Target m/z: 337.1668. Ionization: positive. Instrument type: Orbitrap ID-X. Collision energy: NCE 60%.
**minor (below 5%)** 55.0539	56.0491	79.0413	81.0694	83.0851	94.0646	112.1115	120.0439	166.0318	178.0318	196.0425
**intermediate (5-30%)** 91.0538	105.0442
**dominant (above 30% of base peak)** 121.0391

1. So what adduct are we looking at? [M+H]+
2. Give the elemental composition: C19H20N4O2
3. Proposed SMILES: CC(C)CCC(=O)Nc1ccccc1-c1nc(-c2ccncc2)no1
